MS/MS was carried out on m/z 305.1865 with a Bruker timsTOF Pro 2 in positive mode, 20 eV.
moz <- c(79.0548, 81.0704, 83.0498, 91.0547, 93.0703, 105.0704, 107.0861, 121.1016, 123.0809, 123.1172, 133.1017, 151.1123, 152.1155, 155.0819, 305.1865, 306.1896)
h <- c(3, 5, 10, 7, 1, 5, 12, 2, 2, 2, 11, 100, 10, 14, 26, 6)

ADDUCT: [M+H]+
FORMULA: C17H24N2O3
RDBE: 7
GROUPS: secondary amine
SMILES: C1CCC2(C1)C(NCc1noc3c1COCC3)C1CCOC12
